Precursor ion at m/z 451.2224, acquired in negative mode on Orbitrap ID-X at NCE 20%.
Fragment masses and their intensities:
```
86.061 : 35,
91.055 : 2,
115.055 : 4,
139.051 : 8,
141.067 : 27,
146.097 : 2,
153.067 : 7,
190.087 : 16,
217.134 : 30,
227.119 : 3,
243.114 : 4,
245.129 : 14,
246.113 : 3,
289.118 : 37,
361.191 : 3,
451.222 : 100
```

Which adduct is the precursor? [M-H]-
Monoisotopic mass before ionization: 452.2311
Determine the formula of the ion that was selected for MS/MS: C26H31N2O5-
Which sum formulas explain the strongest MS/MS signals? 289.118 C15H17N2O4-; 217.134 C13H17N2O-; 86.061 C4H8NO-
Annotation, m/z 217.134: C13H17N2O-
How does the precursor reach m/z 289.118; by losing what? C11H14O
Chemical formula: C26H32N2O5
Double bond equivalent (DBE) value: 12
What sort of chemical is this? Organic acids and derivatives > Peptidomimetics > Peptoid-peptide hybrids
functional_groups: carboxylic acid; ester; amide; secondary amine; benzene ring
Propose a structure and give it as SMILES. CCOC(=O)C(CCc1ccccc1)NC(C)C(=O)N(CC(=O)O)C1Cc2ccccc2C1
Library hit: Delapril
